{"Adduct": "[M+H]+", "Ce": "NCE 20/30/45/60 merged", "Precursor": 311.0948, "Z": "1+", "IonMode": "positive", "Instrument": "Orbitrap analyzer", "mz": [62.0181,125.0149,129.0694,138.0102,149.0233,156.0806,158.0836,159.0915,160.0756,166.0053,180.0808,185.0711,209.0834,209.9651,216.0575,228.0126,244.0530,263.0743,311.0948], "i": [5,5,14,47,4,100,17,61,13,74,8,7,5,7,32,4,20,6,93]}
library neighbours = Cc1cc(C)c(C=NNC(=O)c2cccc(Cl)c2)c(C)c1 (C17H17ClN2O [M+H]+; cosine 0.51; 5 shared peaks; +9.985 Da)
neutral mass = 310.0873
formula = C18H15ClN2O
fragments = 166.0053 C8H5ClNO+; 156.0806 C11H10N+; 138.0102 C7H5ClN+
diagnostic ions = 125.0149 = chlorobenzyl
groups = amide, benzene ring, aryl chloride
smiles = O=C(Nc1ccccc1Cl)C(c1ccccc1)n1cccc1
